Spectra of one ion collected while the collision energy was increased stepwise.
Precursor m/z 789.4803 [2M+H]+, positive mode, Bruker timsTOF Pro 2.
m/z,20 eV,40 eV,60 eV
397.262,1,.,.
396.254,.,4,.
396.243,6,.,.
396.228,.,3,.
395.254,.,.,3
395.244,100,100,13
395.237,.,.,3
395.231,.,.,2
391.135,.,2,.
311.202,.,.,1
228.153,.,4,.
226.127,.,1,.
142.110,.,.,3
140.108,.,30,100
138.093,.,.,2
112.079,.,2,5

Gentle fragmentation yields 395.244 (C23H31N4O2+) as the main ion, while stronger fragmentation makes 140.108 (C8H14NO+) the main ion.
Propose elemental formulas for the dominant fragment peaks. 395.244 C23H31N4O2+; 140.108 C8H14NO+. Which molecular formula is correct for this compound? C23H30N4O2. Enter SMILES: O=C(N1CCc2c(ncn2CCc2ccccc2)C1)C1(N2CCOCC2)CCC1.
